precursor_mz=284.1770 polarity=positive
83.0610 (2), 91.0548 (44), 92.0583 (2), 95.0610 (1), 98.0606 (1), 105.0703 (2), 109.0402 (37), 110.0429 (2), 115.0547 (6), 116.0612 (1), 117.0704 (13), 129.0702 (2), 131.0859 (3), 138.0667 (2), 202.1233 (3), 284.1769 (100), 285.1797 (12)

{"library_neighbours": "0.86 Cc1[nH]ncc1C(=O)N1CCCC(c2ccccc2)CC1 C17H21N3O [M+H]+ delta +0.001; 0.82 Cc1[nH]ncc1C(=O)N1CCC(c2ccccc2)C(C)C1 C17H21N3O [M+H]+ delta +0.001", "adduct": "[M+H]+", "neutral_mass": "283.1685", "formula": "C17H21N3O", "fragments": "131.0859 C10H11+; 117.0704 C9H9+; 115.0547 C9H7+; 109.0402 C5H5N2O+; 91.0548 C7H7+", "diagnostic_ions": "91.0548 = benzyl/tropylium", "name": "1-methyl-5-[2-(2-phenylethyl)pyrrolidine-1-carbonyl]-1H-pyrazole", "smiles": "Cn1nccc1C(=O)N1CCCC1CCc1ccccc1", "instrument": "Bruker timsTOF Pro 2", "collision_energy": "20/40/60 eV combined", "ccs": "166.3"}
